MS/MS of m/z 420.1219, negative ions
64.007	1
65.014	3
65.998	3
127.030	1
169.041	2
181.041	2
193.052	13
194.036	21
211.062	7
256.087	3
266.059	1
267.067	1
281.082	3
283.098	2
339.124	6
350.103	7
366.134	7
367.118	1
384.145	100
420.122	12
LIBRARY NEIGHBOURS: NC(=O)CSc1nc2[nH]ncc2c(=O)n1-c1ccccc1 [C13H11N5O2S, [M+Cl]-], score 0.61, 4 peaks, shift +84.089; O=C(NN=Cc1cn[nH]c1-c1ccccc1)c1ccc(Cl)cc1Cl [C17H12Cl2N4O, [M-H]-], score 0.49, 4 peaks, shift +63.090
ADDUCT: [M+Cl]-
NEUTRAL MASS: 385.1539
CANDIDATE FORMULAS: C14H23N7O4S (-1.9 ppm), C13H26F2N5O2PS (+3.1 ppm), C22H24FNO2S (+3.4 ppm), C22H19N5O2 (-3.6 ppm), C12H22F3N7O2S (+4.5 ppm); 44 CHNOPSFCl formulas within 5 ppm
FORMULA: C22H19N5O2
RDBE: 16
GROUPS: amide, ketone, nitrile, benzene ring, pyrazole
SMILES: Cc1ccc(C(=O)NC2CC2)cc1-n1ncc(C(=O)c2cccc(C#N)c2)c1N
NAME: Acumapimod
INSTRUMENT: Orbitrap ID-X, MSn scans merged into one pseudo-MS2
COLLISION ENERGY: merged NCE 15/20/40/60
